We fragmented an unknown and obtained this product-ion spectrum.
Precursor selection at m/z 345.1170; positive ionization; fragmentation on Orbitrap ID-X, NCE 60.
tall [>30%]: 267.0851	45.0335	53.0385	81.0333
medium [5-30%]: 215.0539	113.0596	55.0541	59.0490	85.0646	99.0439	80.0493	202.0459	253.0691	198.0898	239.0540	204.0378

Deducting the [M+H]+ adduct from the precursor gives 345.1170 - 1.0073 = 344.1097 Da.
Of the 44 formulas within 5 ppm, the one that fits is C14H15F3N4O3 (+0.3 ppm, RDBE 8).
Sub-formulas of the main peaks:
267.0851 C12H10F3N4+, loss of C2H6O3
215.0539 C8H6F3N4+, loss of C6H10O3
113.0596 C6H9O2+, loss of C8H7F3N4O
81.0333 C5H5O+, loss of C9H11F3N4O2
55.0541 C4H7+, loss of C10H9F3N4O3
53.0385 C4H5+, loss of C10H11F3N4O3
45.0335 C2H5O+, loss of C12H11F3N4O2
So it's COCC1(C(=O)O)CCN(c2nccn3nc(C(F)(F)F)cc23)C1, which fits C14H15F3N4O3.
